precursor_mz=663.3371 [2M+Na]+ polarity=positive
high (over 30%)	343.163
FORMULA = C17H24N2O4
INSTRUMENT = Bruker timsTOF Pro 2
COLLISION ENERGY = 60 eV
CCS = 251.6
